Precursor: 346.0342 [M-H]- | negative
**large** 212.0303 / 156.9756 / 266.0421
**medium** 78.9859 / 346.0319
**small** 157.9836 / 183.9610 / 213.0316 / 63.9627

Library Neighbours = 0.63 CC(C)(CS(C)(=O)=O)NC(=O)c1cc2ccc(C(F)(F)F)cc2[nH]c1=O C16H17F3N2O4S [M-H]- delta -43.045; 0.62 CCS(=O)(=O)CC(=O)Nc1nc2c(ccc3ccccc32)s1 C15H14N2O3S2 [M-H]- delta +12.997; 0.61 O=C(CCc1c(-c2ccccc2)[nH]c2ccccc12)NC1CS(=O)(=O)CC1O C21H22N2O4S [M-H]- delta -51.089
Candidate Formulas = C14H18ClNO3S2 (-0.5 ppm), C11H13N3O8S (-2.5 ppm), C7H15ClF4N3O4P (-2.9 ppm); 111 CHNOPSFCl formulas within 10 ppm
Formula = C14H18ClNO3S2
Smiles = CC1CCN(C(=O)CCS(C)(=O)=O)c2cc(Cl)ccc2S1
Instrument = Bruker timsTOF Pro 2
Collision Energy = 20/40/60 eV combined
Ccs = 174.7
